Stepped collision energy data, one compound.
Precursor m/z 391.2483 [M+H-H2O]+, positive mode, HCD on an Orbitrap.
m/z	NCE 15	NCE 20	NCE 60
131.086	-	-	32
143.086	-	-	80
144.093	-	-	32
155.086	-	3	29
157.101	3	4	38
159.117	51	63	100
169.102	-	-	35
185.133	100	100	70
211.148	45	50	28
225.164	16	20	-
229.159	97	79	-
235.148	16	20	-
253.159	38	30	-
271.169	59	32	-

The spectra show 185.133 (C14H17+) as the strongest signal at low energy, with 159.117 (C12H15+) taking its place at high energy.
- What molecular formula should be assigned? C23H36O6
- Which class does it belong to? Medium-chain hydroxy acids and derivatives
- State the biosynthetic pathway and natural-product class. Polyketides / Cyclic polyketides
- Output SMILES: CCC(C)C(=O)OC1CCC=C2C=CC(C)C(CCC(O)CC(O)CC(=O)O)C21
- Record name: Mevinic acid
